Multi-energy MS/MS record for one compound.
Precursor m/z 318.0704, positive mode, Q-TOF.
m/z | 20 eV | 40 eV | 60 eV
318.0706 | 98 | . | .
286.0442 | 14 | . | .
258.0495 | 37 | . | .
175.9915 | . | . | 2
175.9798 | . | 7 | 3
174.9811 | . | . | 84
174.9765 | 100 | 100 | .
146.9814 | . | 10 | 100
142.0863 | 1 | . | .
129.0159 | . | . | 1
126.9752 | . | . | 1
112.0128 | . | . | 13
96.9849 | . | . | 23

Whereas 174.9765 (C7H2ClF2O+) is the most intense fragment under gentle conditions, 146.9814 (C6H2ClF2+) prevails under harsh ones.
What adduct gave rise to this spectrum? [M+H]+
Dominant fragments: 286.0442 C13H11ClF2NO2+; 258.0495 C12H11ClF2NO+; 174.9811 C9H2ClNO+; 174.9765 C7H2ClF2O+; 146.9814 C6H2ClF2+; 112.0128 C6H2F2+
What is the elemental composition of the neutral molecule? C14H14ClF2NO3
Name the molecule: methyl 1-(2-chloro-4,5-difluorobenzoyl)piperidine-4-carboxylate
Best-matching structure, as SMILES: COC(=O)C1CCN(C(=O)c2cc(F)c(F)cc2Cl)CC1
